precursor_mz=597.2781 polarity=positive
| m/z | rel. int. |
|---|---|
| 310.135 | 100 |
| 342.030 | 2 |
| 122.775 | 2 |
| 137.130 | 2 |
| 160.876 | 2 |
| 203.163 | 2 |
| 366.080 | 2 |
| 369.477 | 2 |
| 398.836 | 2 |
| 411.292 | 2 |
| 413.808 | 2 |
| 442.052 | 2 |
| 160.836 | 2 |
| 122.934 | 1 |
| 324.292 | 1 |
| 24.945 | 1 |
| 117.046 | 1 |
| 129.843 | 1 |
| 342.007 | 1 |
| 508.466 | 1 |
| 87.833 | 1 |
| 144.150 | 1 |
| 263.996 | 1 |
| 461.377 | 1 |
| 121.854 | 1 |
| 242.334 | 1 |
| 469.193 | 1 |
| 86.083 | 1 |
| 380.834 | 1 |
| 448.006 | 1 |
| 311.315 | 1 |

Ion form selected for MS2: [2M+Na]+. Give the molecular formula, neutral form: C13H19F2N3O2. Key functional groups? amide; alcohol; pyrrolidine; pyrazole. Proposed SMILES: C(C(=O)N1CCC(O)(C(F)F)C1)c1c(C)nn(C)c1C. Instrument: Bruker timsTOF Pro 2. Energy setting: stepped 20/40/60 eV. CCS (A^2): 270.7.
